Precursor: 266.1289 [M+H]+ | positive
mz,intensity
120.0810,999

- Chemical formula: C16H15N3O
- What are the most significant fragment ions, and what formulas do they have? 120.0810 C8H10N+
- SMILES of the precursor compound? c1(NC(C)C(=O)Nc2cccc(C#N)c2)ccccc1
- MS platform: Bruker timsTOF Pro 2
- Energy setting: 20 eV
- Collision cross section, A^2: 170.6
